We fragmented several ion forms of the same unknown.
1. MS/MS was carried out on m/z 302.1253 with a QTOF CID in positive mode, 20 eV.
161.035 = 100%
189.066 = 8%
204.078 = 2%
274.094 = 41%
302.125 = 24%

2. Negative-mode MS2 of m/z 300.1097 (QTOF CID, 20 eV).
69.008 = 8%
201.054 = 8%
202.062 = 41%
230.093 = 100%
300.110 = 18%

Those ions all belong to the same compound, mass 301.1180 from 302.1253 as [M+H]+, 301.1170 from 300.1097 as [M-H]-.
Question: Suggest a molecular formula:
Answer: C14H15N5O3
Question: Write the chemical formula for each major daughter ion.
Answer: from the [M+H]+ precursor, 274.094 C12H12N5O3+; 189.066 C10H9N2O2+; 161.035 C8H5N2O2+
Question: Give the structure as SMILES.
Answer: CCOc1nc2cc(C(=O)NC(C)c3ncon3)ccc2[nH]1
